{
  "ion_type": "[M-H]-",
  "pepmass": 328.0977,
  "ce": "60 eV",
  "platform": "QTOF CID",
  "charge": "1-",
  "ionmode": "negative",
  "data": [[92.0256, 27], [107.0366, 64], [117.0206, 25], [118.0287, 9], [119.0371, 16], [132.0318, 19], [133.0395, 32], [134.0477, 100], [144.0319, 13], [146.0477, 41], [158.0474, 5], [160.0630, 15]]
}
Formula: C16H16ClN5O
Smiles: OCC1CN(c2ncnc3nc[nH]c23)CC1c1ccc(Cl)cc1
